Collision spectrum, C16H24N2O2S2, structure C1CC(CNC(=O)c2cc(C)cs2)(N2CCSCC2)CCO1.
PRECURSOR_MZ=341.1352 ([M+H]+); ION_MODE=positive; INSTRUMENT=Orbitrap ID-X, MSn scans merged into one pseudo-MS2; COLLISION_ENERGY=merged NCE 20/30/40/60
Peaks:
major (over 30%): m/z 53.0385 [C4H5+], 125.0054 [C6H5OS+], 238.0896 [C12H16NO2S+]
moderate (5 to 30%): m/z 44.9793 [CHS+], 97.0105 [C5H5S+], 97.0646 [C6H9O+], 104.0527 [C4H10NS+], 341.1350 [C16H25N2O2S2+]
